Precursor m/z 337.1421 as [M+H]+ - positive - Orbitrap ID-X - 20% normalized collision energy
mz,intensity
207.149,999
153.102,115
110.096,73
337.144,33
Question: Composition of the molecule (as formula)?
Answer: C16H21ClN4O2
Question: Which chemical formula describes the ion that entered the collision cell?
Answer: C16H22ClN4O2+
Question: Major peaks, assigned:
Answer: 207.149 C12H19N2O+; 153.102 C8H13N2O+; 110.096 C7H12N+
Question: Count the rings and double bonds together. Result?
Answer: 8
Question: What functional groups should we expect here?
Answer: lactam, tertiary amine, piperidine, pyrimidine, aryl chloride
Question: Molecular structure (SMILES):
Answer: C1CC1N1CCC(N2CCC(Oc3ncc(Cl)cn3)CC2)C1=O
